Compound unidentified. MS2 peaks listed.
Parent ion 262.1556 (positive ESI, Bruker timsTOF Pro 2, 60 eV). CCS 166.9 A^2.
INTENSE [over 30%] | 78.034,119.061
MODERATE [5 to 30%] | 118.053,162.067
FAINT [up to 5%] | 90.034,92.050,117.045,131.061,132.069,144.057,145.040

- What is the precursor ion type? [M+H]+
- Which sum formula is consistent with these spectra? C14H19N3O2
- Tentative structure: CC(C)CC(CO)NC(=O)c1cnc2ccccn12
- Library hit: N-(1-hydroxy-4-methylpentan-2-yl)imidazo[1,2-a]pyridine-3-carboxamide
